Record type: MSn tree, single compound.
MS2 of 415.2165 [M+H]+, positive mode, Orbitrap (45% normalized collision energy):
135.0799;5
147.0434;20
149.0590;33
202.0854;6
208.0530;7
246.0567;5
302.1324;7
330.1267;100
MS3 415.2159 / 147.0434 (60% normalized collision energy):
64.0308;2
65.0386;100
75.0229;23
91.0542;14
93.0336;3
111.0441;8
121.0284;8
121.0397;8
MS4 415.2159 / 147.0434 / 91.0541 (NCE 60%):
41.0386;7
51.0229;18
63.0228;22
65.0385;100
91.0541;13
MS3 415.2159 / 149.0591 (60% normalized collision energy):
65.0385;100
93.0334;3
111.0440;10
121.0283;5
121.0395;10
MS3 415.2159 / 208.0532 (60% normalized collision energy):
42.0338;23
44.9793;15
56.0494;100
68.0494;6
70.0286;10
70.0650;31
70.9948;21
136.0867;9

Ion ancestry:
C22H31N4O2S+, minus C13H24N4S gives C9H7O2+, minus C2O2 gives C7H7+
C22H31N4O2S+, minus C13H22N4S gives C9H9O2+
C22H31N4O2S+, minus C13H21NO gives C9H10N3OS+
Give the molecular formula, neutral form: C22H30N4O2S. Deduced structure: CCOc1ccc(C(=O)N2CCN(c3nc(CN4CCCCC4)cs3)CC2)cc1. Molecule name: 1-(4-ETHOXYBENZOYL)-4-{4-[(PIPERIDIN-1-YL)METHYL]-1,3-THIAZOL-2-YL}PIPERAZINE.
